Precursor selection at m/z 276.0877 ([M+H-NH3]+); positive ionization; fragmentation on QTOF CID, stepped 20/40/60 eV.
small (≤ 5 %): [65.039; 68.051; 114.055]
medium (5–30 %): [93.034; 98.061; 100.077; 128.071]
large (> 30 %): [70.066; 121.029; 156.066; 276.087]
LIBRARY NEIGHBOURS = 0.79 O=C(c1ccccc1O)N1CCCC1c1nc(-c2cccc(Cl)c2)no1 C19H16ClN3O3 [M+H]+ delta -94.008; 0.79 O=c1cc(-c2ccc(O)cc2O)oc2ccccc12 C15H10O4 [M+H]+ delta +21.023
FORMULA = C14H16N2O5
FRAGMENTS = 156.066 C7H10NO3+, 121.029 C7H5O2+, 70.066 C4H8N+
GROUPS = carboxylic acid, amide, benzene ring, pyrrolidine
SMILES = C1CCC(C(=O)O)N1C(=O)COc1ccc(C(N)=O)cc1
NAME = 1-[2-(4-carbamoylphenoxy)acetyl]pyrrolidine-2-carboxylic acid
